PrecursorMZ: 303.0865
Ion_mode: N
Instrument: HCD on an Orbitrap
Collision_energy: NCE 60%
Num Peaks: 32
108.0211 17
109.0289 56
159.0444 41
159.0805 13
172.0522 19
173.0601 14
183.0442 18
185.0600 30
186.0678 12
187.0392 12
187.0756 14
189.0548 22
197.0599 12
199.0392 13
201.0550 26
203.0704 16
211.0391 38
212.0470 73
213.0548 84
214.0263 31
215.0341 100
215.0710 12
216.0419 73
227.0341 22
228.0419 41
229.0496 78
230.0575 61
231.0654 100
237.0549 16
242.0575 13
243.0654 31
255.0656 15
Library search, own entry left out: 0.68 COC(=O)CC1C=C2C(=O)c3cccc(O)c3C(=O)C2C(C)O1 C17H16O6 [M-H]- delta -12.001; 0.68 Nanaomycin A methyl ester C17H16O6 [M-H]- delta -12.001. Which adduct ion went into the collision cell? [M-H]-. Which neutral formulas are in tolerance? C17H17FO2S (+1.5 ppm), C9H13FN6O5 (+2.1 ppm), C16H16O6 (-3.0 ppm), C9H21O9P (+4.8 ppm); 25 CHNOPSFCl formulas within 5 ppm. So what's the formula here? C16H16O6. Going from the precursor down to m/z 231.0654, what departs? C3H4O2. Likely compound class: Organooxygen compounds / Ethers. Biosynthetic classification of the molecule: Shikimates and Phenylpropanoids / Isoflavonoids. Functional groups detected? phenol; alcohol; benzene ring. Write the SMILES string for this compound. OCC1(O)COc2cc(O)ccc2-c2cc(O)c(O)cc2C1. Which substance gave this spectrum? (R)-7-(Hydroxymethyl)-7,8-dihydro-6H-dibenzo[b,d]oxocine-3,7,10,11-tetraol.
